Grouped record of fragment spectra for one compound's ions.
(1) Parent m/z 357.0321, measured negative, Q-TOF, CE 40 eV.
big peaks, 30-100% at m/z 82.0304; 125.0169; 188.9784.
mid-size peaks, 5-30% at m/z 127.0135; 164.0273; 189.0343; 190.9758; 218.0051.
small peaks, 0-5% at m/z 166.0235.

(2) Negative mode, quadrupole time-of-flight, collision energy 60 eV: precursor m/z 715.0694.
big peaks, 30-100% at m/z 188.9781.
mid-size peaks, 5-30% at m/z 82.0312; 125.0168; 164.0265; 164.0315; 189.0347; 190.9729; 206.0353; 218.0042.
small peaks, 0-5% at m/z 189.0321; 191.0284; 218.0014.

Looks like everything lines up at 358.0394 from 357.0321 as [M-H]-; 358.0383 from 715.0694 as [2M-H]- neutral.
What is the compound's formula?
C14H15ClN2O5S
Write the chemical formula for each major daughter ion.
from the [2M-H]- precursor, 218.0042 C8H9ClNO2S-, 188.9781 C7H6ClO2S-, 125.0168 C7H6Cl-, 82.0312 C4H4NO-
Which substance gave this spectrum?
5-chloro-2-methyl-3-{methyl[(5-methyl-1,2-oxazol-3-yl)methyl]sulfamoyl}benzoic acid
Tentative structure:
Clc1cc(C(=O)O)c(C)c(S(=O)(=O)N(C)Cc2cc(C)on2)c1
